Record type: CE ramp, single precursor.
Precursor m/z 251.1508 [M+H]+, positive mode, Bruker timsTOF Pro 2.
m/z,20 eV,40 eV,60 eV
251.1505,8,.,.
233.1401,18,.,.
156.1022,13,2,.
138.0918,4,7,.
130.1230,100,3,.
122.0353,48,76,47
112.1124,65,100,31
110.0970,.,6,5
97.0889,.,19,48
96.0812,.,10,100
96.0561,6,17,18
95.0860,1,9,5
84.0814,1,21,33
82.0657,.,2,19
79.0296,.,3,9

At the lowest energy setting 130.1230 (C7H16NO+) is the base peak; at the highest, 96.0812 (C6H10N+) is.
1. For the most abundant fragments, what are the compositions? 233.1401 C12H17N4O+, 156.1022 C8H14NO2+, 130.1230 C7H16NO+, 122.0353 C5H4N3O+, 112.1124 C7H14N+, 97.0889 C6H11N+, 96.0812 C6H10N+, 96.0561 C4H6N3+
2. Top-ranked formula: C12H18N4O2
3. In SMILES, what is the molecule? CC(C)(O)C1CCCN1C(=O)Nc1cccnn1
